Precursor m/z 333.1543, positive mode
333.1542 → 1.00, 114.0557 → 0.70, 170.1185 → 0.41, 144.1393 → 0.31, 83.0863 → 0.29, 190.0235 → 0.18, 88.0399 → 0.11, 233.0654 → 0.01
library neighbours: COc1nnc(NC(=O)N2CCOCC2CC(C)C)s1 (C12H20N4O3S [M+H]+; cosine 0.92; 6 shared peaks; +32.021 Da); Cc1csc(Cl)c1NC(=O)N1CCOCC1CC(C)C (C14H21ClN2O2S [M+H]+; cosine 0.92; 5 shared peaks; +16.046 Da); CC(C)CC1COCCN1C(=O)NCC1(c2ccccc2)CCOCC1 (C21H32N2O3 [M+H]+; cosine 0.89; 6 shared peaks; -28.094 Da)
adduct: [M+H]+
candidate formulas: C15H24O8 (-0.3 ppm), C14H19F3N4O2 (+3.0 ppm), C14H25N2O5P (-9.3 ppm); 50 CHNOPSFCl formulas within 10 ppm
formula: C14H19F3N4O2
rdbe: 6
smiles: C1OCCN(C(=O)Nc2ccc(C(F)(F)F)nn2)C1CC(C)C
instrument: Bruker timsTOF Pro 2
collision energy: 20 eV
ccs: 176.6
